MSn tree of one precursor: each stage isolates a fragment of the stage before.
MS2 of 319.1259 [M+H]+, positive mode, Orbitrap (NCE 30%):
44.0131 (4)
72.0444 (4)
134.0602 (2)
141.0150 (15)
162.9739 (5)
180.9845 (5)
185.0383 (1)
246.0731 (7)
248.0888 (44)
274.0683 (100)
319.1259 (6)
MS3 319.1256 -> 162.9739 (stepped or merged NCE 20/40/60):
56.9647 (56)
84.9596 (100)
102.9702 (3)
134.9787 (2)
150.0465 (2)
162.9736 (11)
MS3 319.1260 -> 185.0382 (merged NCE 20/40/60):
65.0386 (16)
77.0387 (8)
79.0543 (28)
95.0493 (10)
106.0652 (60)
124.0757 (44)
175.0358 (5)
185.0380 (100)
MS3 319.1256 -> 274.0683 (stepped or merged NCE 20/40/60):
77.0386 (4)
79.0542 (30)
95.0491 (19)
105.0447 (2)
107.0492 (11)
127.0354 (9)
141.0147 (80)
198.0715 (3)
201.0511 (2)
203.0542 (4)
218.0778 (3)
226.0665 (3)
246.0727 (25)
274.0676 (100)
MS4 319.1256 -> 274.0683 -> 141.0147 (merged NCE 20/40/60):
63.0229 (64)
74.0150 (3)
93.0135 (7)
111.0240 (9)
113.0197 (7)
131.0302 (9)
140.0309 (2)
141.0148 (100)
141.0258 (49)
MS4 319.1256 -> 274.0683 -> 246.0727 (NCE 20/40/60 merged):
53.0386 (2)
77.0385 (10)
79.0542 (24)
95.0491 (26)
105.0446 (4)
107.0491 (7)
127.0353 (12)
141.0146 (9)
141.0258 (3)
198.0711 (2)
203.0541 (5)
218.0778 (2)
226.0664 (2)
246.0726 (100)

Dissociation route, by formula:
C17H17F2N2O2+ -(C2H7N)-> C15H10F2NO2+ -(C8H7NO)-> C7H3F2O+
C17H17F2N2O2+ -(C2H7N)-> C15H10F2NO2+ -(CO)-> C14H10F2NO+
{"formula": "C17H16F2N2O2", "smiles": "CCNC(=O)c1ccc(C)c(NC(=O)c2cccc(F)c2F)c1"}
